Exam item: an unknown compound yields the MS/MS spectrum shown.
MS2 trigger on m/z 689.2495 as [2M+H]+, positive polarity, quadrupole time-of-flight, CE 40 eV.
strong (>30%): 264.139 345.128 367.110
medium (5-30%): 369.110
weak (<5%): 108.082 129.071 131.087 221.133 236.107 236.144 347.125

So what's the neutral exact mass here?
344.1195
What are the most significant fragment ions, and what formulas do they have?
264.139 C18H18NO+, 236.144 C17H18N+
Molecular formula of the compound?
C18H20N2O3S
Identify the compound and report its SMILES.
c1(NC(=O)C2CCCc3ccccc32)cccc(CS(N)(=O)=O)c1
What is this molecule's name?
N-[3-(sulfamoylmethyl)phenyl]-1,2,3,4-tetrahydronaphthalene-1-carboxamide
